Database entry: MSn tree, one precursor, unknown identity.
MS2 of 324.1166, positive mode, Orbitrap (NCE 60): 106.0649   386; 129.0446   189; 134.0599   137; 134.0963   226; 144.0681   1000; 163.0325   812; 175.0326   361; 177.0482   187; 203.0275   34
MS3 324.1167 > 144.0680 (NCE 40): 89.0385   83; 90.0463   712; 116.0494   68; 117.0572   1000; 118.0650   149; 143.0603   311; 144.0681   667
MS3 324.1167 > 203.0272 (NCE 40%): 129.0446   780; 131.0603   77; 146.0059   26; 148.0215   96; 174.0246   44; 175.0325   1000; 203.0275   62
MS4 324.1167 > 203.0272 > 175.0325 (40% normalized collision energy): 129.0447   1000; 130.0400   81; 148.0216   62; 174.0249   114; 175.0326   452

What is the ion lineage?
C18H18N3OS+ -(C8H11N)-> C10H7N2OS+ -(CO)-> C9H7N2S+
1. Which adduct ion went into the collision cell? [M+H]+
2. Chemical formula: C18H17N3OS
3. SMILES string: CCc1ccc(NC(=O)CSc2ncnc3ccccc23)cc1
4. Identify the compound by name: N-(4-ethylphenyl)-2-(quinazolin-4-ylsulfanyl)acetamide
